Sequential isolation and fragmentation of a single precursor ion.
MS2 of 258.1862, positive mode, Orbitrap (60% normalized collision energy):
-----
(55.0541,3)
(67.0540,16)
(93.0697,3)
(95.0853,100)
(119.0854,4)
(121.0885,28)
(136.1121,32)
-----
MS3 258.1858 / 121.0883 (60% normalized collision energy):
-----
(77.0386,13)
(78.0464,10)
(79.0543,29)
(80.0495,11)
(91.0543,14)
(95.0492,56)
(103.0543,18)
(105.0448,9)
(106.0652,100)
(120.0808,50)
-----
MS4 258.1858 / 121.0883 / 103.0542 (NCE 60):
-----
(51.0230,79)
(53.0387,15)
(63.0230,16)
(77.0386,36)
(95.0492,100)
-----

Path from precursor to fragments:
C17H24NO+, minus C9H13O gives C8H11N+, minus H4N gives C8H7+
Question: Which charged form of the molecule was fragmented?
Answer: [M+H]+
Question: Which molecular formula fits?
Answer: C17H23NO
Question: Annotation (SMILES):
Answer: Cc1cc(C)c(NC(=O)C2CC3CCC2C3)c(C)c1
